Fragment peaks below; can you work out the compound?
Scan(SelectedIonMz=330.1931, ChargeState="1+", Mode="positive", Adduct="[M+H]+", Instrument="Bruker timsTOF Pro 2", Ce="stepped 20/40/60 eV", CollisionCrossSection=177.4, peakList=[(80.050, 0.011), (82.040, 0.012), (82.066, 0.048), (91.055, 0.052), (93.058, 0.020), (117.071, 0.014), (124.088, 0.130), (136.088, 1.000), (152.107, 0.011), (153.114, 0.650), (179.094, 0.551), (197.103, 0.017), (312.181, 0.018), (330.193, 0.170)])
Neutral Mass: 329.1852
Precursor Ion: C17H24N5O2+
Fragments: 179.094 C8H11N4O+, 153.114 C7H13N4+, 136.088 C7H10N3+, 124.088 C6H10N3+, 91.055 C7H7+
Diagnostic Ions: 91.055 = benzyl/tropylium
Formula: C17H23N5O2
Rdbe: 9
Groups: alcohol, urea, benzene ring
Smiles: O=C(NCc1nnc2n1CCCC2)NC(CO)Cc1ccccc1
